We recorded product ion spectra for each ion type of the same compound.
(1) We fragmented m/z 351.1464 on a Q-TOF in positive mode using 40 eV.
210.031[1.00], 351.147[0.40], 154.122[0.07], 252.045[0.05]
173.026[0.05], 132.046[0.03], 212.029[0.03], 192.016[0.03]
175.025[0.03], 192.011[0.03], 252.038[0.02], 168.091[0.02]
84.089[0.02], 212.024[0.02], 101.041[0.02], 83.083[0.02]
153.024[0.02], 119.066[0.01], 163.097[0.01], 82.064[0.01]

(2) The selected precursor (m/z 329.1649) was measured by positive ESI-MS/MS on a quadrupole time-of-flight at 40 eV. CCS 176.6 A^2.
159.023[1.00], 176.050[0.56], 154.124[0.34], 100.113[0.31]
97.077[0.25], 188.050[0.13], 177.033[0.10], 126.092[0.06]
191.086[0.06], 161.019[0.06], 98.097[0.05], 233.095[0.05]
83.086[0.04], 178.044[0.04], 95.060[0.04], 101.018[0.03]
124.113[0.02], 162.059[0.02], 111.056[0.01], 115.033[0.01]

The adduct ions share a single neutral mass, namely 328.1572 from 351.1464 as [M+Na]+, 328.1576 from 329.1649 as [M+H]+.
{"formula": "C14H24N4O3S", "fragments": "from the [M+H]+ precursor, 191.086 C7H15N2O2S+, 154.124 C9H16NO+, 126.092 C7H12NO+, 100.113 C6H14N+, 97.077 C5H9N2+", "smiles": "O=S(=O)(NCCC(=O)N1CCCC(C)C1)c1cn(C)c(C)n1", "name": "1,2-dimethyl-N-[3-(3-methylpiperidin-1-yl)-3-oxopropyl]-1H-imidazole-4-sulfonamide"}
